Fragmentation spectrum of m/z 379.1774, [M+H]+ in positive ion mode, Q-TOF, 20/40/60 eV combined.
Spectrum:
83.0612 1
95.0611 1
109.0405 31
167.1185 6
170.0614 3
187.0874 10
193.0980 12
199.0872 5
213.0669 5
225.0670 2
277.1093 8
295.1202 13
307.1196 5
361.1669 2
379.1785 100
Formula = C21H22N4O3
Smiles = Cc1c(C(=O)Nc2cccc(Oc3ccccn3)c2)cnn1C1CCOCC1
